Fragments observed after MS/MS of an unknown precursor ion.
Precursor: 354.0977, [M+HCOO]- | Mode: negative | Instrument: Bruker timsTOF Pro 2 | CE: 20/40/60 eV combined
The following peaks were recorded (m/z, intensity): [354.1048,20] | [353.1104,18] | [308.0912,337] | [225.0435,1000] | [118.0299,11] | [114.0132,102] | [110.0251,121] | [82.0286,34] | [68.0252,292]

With [M+HCOO]- as the ion type, we get M = 354.0977 - 44.9982 = 309.0995.
Taking C13H16ClN5O2 from the 47 candidates at 10 ppm (+0.8 ppm error, RDBE 8).
Sub-formulas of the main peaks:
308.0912 C13H15ClN5O2-, loss of formic acid from the adduct (CH2O2)
225.0435 C10H10ClN2O2-, loss of C4H7N3O2
114.0132 C5H5ClN-, loss of C9H12N4O4
110.0251 C5H4NO2-, loss of C9H13ClN4O2
68.0252 C2H2N3-, loss of C12H15ClN2O4
Substructure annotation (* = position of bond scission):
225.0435 *C1(O)CCN(C(=O)c2cc(Cl)cn2C)C1
114.0132 *c1cc(Cl)cn1C
110.0251 *C(=O)N1CCC(*)(O)C1
68.0252 *n1ccnn1
Conclusion: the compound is Cn1cc(Cl)cc1C(=O)N1CCC(O)(Cn2ccnn2)C1, formula C13H16ClN5O2.
